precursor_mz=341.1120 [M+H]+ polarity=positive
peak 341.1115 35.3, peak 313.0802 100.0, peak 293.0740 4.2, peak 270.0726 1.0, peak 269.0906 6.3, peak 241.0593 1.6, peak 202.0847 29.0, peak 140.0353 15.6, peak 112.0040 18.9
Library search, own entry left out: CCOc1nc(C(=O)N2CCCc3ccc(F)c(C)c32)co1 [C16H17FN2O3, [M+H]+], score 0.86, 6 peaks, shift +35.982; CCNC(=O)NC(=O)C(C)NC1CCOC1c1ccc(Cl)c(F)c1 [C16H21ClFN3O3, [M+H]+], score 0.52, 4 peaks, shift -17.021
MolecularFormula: C16H15F3N2O3
Identify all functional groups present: amide; benzene ring; trifluoromethyl
Annotated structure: CCOc1nc(C(=O)N2CCCc3c2cccc3C(F)(F)F)co1
Compound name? 1-(2-ethoxy-1,3-oxazole-4-carbonyl)-5-(trifluoromethyl)-1,2,3,4-tetrahydroquinoline
Instrument: Bruker timsTOF Pro 2
CE: 20 eV
CCS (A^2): 172.8
